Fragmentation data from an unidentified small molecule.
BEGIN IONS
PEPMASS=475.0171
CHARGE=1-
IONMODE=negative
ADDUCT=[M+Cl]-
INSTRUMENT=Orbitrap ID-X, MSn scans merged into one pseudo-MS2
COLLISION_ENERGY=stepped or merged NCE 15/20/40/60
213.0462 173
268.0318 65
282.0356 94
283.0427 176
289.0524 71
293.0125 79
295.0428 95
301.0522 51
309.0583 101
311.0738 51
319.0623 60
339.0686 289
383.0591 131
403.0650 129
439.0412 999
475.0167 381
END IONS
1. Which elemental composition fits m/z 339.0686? C17H9F2N4O2-
2. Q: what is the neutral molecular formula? C18H12ClF3N4O4
3. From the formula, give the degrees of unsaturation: 13
4. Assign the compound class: Organoheterocyclic compounds > Quinolines and derivatives > Quinoline carboxylic acids
5. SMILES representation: Nc1nc(-n2cc(C(=O)O)c(=O)c3cc(F)c(N4CC(O)C4)c(Cl)c32)c(F)cc1F
6. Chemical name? Delafloxacin
